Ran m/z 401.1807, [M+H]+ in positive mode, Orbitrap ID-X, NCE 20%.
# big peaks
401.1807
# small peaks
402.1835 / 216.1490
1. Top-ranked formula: C21H25FN4OS
2. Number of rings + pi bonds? 11
3. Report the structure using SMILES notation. Fc1ccc(SCC(=O)NC2CCN(c3cc4c(nn3)CCCC4)CC2)cc1
